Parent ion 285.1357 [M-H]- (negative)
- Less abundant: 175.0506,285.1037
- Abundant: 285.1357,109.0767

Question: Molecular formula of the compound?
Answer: C15H18N4O2
Question: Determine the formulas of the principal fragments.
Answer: 175.0506 C9H7N2O2-; 109.0767 C6H9N2-
Question: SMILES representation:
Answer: Cc1ccc(C(N)=O)cc1NC(=O)c1cnn(C(C)C)c1
Question: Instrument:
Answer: Orbitrap ID-X
Question: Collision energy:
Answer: NCE 20
